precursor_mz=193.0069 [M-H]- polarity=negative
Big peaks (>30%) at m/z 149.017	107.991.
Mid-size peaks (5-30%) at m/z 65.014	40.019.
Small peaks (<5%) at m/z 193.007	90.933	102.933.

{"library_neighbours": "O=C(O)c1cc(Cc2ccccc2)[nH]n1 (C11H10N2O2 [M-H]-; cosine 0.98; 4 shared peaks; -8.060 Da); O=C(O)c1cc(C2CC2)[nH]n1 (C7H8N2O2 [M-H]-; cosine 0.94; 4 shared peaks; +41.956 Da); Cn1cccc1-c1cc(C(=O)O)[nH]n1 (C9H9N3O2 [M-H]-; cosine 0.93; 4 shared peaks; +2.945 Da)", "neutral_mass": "194.0150", "formula": "C8H6N2O2S", "smiles": "c1csc(-c2cc(C(=O)O)n[nH]2)c1", "instrument": "Orbitrap ID-X", "collision_energy": "20% (normalized)"}
